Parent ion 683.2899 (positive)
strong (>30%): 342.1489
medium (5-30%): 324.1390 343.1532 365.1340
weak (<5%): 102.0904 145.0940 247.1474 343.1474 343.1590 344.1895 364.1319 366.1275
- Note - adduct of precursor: [2M+H]+
- Neutral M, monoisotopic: 341.1409
- Molecular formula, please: C15H23N3O4S
- SMILES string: CNS(=O)(=O)Cc1ccc(CNC(=O)N2CCC(O)CC2)cc1
- MS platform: Bruker timsTOF Pro 2
- Which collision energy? 20 eV
- Collision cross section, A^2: 247.9
